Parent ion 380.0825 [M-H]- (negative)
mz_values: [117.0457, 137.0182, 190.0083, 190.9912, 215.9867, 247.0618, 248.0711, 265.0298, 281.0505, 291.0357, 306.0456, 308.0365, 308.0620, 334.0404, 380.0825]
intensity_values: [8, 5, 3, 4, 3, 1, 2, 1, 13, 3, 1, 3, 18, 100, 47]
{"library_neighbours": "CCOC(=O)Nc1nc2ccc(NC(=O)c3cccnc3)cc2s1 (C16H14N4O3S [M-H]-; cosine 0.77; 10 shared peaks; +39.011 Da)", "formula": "C18H15N5O3S", "groups": "amide; carbamate; benzene ring; pyridine; thiazole", "smiles": "CCOC(=O)Nc1nc2ccc(NC(=O)c3ccnc4[nH]ccc34)cc2s1", "instrument": "Bruker timsTOF Pro 2", "collision_energy": "20/40/60 eV combined", "ccs": "198.5"}
